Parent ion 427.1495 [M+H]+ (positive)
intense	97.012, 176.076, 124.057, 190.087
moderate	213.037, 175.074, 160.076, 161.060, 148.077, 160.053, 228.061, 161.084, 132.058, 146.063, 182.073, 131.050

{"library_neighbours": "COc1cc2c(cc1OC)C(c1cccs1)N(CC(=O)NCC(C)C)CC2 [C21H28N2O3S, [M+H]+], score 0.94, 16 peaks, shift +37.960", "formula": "C23H23FN2O3S", "precursor_ion": "C23H24FN2O3S+", "fragments": "175.074 C11H11O2+, 161.060 C10H9O2+, 124.057 C7H7FN+", "rdbe": "13", "smiles": "COc1cc2c(cc1OC)C(c1cccs1)N(CC(=O)Nc1ccccc1F)CC2", "name": "2-[6,7-dimethoxy-1-(thiophen-2-yl)-1,2,3,4-tetrahydroisoquinolin-2-yl]-N-(2-fluorophenyl)acetamide", "instrument": "Bruker timsTOF Pro 2", "collision_energy": "60 eV", "ccs": "203.7"}
